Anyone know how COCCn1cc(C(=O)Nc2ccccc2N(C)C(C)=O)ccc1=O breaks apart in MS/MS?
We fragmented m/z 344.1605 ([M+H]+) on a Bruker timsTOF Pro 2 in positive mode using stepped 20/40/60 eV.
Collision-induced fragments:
Dominant [>30%]: 121.0761, 122.0242, 180.0663
Intermediate [5-30%]: 82.0527, 106.0503, 118.0399, 119.0484, 119.0589, 284.1402, 302.1486
Minor [<5%]: 81.0469, 181.0743, 199.1353, 302.1565
Ion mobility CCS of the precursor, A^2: 182.7
